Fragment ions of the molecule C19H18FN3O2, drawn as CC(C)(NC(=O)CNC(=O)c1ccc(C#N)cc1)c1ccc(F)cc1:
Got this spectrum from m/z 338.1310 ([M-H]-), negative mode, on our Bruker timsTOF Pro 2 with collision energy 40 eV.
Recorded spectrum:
102.0351 | 100% [C7H4N-]; 141.0463 | 40% [C9H5N2-]; 157.0396 | 33% [C9H5N2O-]; 235.0874 | 26%; 159.0573 | 21%; 145.0401 | 13% [C8H5N2O-]; 131.0381 | 8% [C8H5NO-]; 201.0545 | 6% [C10H7N3O2-]; 185.0362 | 5% [C10H5N2O2-]; 207.0963 | 4%; 98.0127 | 3% [C3H2N2O2-]; 338.1335 | 3% [C19H17FN3O2-]
CCS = 191.4
